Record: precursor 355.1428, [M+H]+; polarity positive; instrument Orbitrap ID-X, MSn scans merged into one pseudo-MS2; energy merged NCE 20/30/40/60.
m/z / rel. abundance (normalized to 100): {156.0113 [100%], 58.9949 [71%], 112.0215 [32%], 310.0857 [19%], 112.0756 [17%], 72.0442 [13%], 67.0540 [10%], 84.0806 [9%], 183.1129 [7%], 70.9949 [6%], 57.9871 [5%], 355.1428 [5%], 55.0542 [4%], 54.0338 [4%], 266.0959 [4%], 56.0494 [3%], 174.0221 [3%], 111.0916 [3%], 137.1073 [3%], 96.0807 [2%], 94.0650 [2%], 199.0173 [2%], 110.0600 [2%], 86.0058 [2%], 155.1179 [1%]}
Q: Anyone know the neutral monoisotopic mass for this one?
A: 354.1362
Q: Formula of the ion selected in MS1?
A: C15H23N4O4S+
Q: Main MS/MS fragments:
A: 310.0857 C13H16N3O4S+, 156.0113 C6H6NO2S+, 112.0756 C6H10NO+, 112.0215 C5H6NS+, 72.0442 C3H6NO+
Q: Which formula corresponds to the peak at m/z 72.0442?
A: C3H6NO+
Q: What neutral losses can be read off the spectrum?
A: C2H7N (dimethylamine or ethylamine) to 310.0857
Q: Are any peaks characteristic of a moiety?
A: 84.0806 = tetrahydropyridinium (piperidine type)
Q: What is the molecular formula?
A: C15H22N4O4S
Q: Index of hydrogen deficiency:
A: 7
Q: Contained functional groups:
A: carboxylic acid, amide, urea, piperidine, thiazole
Q: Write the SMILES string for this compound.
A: CC(NC(=O)C1CCN(C(=O)N(C)C)CC1)c1ncc(C(=O)O)s1
